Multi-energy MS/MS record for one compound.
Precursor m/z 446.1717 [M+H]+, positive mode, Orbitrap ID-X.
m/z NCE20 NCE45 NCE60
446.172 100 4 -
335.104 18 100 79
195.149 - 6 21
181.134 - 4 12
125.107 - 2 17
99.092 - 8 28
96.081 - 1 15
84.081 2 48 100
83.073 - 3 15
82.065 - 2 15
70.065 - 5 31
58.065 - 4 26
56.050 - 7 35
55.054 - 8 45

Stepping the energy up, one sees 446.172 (C20H27F3N3O3S+) lose its lead to 84.081 (C5H10N+).
Fragments	335.104 C14H18F3N2O2S+; 195.149 C11H19N2O+; 181.134 C10H17N2O+; 125.107 C7H13N2+; 99.092 C5H11N2+; 96.081 C6H10N+; 84.081 C5H10N+; 83.073 C5H9N+
Formula	C20H26F3N3O3S
Smiles	O=C1C(N2CCCN(S(=O)(=O)c3ccccc3C(F)(F)F)CC2)CCN1CC1CC1
